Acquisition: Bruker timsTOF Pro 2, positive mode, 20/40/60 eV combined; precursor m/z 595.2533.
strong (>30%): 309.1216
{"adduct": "[2M+Na]+", "neutral_mass": "286.1317", "precursor_ion": "C32H36N4NaO6+", "fragments": "309.1216 C16H18N2NaO3+", "formula": "C16H18N2O3", "rdbe": "9", "groups": "amide; alcohol; benzene ring", "smiles": "c1(-c2ncoc2C(=O)NC(C)(CO)C2CC2)ccccc1", "name": "N-(2-cyclopropyl-1-hydroxypropan-2-yl)-4-phenyl-1,3-oxazole-5-carboxamide"}
